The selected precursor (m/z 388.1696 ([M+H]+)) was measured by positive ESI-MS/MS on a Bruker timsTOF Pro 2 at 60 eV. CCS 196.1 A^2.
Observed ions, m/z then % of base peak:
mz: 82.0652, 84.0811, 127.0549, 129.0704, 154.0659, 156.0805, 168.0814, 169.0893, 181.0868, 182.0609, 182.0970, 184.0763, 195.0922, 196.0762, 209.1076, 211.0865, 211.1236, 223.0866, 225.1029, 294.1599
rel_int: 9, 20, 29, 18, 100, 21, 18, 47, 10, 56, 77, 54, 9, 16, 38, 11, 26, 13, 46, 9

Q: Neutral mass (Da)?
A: 387.1617
Q: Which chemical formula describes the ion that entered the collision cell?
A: C20H26N3O3S+
Q: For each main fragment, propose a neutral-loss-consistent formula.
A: 184.0763 C12H10NO+, 182.0609 C12H8NO+, 154.0659 C11H8N+
Q: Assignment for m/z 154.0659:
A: C11H8N+
Q: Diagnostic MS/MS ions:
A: 84.0811 = tetrahydropyridinium (piperidine type)
Q: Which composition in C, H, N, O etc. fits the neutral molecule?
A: C20H25N3O3S
Q: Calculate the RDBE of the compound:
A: 10
Q: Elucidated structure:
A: CCN(C1CCN(C(=O)c2cncc(-c3ccccc3)c2)CC1)S(C)(=O)=O
